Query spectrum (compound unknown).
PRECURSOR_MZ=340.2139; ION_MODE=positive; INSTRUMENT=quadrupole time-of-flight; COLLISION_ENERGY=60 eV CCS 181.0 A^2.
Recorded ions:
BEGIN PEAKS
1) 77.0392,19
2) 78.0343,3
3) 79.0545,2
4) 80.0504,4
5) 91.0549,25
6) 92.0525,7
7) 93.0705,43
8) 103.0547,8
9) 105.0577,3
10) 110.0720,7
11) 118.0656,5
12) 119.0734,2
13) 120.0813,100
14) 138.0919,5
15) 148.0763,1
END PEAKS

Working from [M+H]+: M = 340.2139 - 1.0073 = 339.2066 Da.
Candidate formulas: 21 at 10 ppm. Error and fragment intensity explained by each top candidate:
C16H26FN5O2 -1.3 ppm, 95%
C19H25N5O +2.1 ppm, 95%
C17H30N3O2P -2.8 ppm, 97%
C18H30ClN3O -3.3 ppm, 95%
C16H29N5OS -7.8 ppm, 95%
Fragment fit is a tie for C19H25N5O and C17H30N3O2P. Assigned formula C19H25N5O (+2.1 ppm, RDBE 10).
Breaking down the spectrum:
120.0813 C8H10N+, loss of C11H16N4O
118.0656 C8H8N+, loss of C11H18N4O
110.0720 C5H8N3+, loss of C14H18N2O
103.0547 C8H7+, loss of C11H19N5O
91.0549 C7H7+, loss of C12H19N5O
80.0504 C5H6N+, loss of C14H20N4O
The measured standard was N-methyl-N-{1-[5-(propan-2-yl)pyridine-2-carbonyl]piperidin-4-yl}pyridazin-3-amine (C19H25N5O), SMILES c1cc(C(=O)N2CCC(N(C)c3cccnn3)CC2)ncc1C(C)C.
